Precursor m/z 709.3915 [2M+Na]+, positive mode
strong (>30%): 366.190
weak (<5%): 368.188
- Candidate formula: C18H25N5O2
- Precursor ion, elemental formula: C36H50N10NaO4+
- Annotate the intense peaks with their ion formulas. 366.190 C18H25N5NaO2+
- Instrument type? Bruker timsTOF Pro 2
- Energy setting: 20 eV
- Collision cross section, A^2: 265.9
